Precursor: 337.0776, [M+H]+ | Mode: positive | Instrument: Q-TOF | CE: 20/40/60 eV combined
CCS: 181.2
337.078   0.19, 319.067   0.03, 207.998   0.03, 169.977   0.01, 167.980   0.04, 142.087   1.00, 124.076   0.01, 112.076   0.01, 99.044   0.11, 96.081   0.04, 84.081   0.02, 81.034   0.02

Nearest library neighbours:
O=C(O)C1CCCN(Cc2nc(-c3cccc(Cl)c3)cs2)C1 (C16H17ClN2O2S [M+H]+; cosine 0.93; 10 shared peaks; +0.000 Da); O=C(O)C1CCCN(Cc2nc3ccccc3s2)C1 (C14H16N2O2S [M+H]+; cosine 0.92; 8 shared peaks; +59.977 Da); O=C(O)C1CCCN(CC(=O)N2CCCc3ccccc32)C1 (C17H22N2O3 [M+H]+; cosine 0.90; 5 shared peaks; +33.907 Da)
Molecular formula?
C16H17ClN2O2S
Write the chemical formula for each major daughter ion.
142.087 C7H12NO2+, 99.044 C5H7O2+, 96.081 C6H10N+
Precursor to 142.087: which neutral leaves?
C9H6ClNS
What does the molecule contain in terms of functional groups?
carboxylic acid, tertiary amine, benzene ring, piperidine, thiazole, aryl chloride
What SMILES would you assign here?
O=C(O)C1CCN(Cc2nc(-c3cccc(Cl)c3)cs2)CC1
